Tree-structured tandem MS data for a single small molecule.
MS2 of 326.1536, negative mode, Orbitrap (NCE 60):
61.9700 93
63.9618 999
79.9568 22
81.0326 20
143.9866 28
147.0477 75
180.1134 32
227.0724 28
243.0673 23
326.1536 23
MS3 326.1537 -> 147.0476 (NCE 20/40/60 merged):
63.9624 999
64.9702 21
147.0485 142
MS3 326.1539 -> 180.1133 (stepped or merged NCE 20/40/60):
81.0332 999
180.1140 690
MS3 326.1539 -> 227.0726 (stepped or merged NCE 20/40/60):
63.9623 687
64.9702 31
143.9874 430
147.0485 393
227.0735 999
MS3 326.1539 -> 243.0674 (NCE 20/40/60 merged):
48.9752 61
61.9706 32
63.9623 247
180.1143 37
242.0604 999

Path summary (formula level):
C15H24N3O3S- -(C9H13N3O)-> C6H11O2S-
C15H24N3O3S- -(C6H10O2S)-> C9H14N3O-
C15H24N3O3S- -(C6H11)-> C9H13N3O3S-
What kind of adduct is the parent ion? [M-H]-. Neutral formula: C15H25N3O3S. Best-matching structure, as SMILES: O=S(=O)(Nc1cnn(CC2CCOCC2)c1)C1CCCCC1.
